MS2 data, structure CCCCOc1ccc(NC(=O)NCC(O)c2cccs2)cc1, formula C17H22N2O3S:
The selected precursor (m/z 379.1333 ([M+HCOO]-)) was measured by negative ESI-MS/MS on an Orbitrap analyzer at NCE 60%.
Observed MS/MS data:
41.998|45%(CNO-)  44.998|100%  82.995|18%(C4H3S-)  84.008|43%(C3H2NO2-)  85.011|3%(C4H5S-)  107.037|32%(C6H5NO-)  131.061|4%(C8H7N2-)  140.017|55%(C6H6NOS-)  168.012|7%(C7H6NO2S-)
